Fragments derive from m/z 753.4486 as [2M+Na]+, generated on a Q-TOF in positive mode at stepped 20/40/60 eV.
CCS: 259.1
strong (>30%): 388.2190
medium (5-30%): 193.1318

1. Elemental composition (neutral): C17H30F3N3O2
2. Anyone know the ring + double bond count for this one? 3
3. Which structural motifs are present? amide, urea, piperidine, trifluoromethyl
4. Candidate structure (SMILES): CN(C)C(=O)CC1CCN(C(=O)NC(CC(C)(C)C)C(F)(F)F)CC1
